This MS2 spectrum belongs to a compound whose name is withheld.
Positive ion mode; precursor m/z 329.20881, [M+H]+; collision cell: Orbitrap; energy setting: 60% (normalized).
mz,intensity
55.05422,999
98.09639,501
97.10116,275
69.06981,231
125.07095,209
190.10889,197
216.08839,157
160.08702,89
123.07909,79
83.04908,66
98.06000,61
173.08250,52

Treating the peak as [M+H]+ leaves a neutral of 329.20881 - 1.0073 = 328.2015 Da.
At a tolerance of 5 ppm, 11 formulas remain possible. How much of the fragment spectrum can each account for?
C17H24N6O +1.1 ppm, 100%
C14H25FN6O2 -2.3 ppm, 83%
C15H29N4O2P -3.9 ppm, 83%
Fragment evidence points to C17H24N6O; deviation +1.1 ppm, 9 rings plus double bonds.
So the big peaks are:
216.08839 C10H10N5O+, loss of C7H15N
190.10889 C9H12N5+, loss of C8H13NO
125.07095 C6H9N2O+, loss of C11H16N4
98.09639 C6H12N+, loss of C11H13N5O
97.10116 C7H13+, loss of C10H12N6O
69.06981 C5H9+, loss of C12H16N6O
55.05422 C4H7+, loss of C13H18N6O
The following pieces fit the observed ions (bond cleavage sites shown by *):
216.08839 *C(=O)Nc1ccnn1-c1nc(C)cc(C)n1
190.10889 *Nc1ccnn1-c1nc(C)cc(C)n1
97.10116 *CC(C)CC(*)(C)C
Hence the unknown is Cc1cc(C)nc(-n2nccc2NC(=O)N2CC(C)CC2(C)C)n1, corresponding to C17H24N6O.
